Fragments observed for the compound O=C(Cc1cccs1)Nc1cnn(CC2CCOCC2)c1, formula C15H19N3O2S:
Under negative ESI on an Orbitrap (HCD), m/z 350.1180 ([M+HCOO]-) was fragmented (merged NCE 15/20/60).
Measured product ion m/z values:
Ion m/z;abundance;ion
44.9976;0.59;
96.0032;0.04;C5H4S-
97.0111;0.17;C5H5S-
108.0196;0.04;C4H2N3O-
304.1124;1.00;C15H18N3O2S-
